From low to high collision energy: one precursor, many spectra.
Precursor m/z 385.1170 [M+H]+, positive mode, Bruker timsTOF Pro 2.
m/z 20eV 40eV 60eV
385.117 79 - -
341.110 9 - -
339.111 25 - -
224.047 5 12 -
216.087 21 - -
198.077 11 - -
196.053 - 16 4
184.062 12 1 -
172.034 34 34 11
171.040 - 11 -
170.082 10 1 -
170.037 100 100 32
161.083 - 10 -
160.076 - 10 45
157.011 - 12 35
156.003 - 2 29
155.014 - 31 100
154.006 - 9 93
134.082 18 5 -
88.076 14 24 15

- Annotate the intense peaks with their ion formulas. 339.111 C16H20ClN2O4+, 224.047 C11H11ClNO2+, 216.087 C9H14NO5+, 198.077 C9H12NO4+, 196.053 C10H11ClNO+, 184.062 C8H10NO4+, 170.082 C8H12NO3+, 170.037 C8H9ClNO+
- Which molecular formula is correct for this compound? C17H21ClN2O6
- Translate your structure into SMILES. COCC(C)(NC(=O)C1CC(=O)N(c2cc(Cl)ccc2OC)C1)C(=O)O
